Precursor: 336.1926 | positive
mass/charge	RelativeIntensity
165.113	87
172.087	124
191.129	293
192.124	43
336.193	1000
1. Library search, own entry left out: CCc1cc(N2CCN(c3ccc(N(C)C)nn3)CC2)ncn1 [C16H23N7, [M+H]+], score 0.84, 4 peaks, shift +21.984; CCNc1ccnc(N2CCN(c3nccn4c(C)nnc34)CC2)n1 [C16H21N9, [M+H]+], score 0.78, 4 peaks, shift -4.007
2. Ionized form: [M+H]+
3. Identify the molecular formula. C18H21N7
4. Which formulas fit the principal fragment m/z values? 192.124 C9H14N5+, 191.129 C10H15N4+, 172.087 C10H10N3+, 165.113 C8H13N4+
5. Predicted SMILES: CN(C)c1cc(N2CCN(c3ncnc4ccccc34)CC2)ncn1
6. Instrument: Orbitrap ID-X
7. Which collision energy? NCE 20%
